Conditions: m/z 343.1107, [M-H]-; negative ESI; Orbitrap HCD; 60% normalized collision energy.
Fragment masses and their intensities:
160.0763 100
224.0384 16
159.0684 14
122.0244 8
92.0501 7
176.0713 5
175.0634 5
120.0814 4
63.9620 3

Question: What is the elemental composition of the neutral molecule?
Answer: C18H20N2O3S
Question: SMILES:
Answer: Cc1cccc(C)c1NS(=O)(=O)c1ccc(NC(=O)C2CC2)cc1
